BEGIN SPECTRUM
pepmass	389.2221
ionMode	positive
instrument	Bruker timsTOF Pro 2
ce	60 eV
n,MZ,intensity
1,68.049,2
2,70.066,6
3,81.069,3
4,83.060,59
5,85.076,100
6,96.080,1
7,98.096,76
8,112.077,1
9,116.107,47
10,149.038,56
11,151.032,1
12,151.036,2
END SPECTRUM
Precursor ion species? [M+H]+
Determine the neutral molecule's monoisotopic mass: 388.2144
Deduce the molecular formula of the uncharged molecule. C17H32N4O4S
Deduce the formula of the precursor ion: C17H33N4O4S+
What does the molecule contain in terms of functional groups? sulfonamide, urea, piperazine, morpholine
What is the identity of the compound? N-cyclohexyl-4-[(2,6-dimethylmorpholin-4-yl)sulfonyl]piperazine-1-carboxamide
What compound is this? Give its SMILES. CC1CN(S(=O)(=O)N2CCN(C(=O)NC3CCCCC3)CC2)CC(C)O1
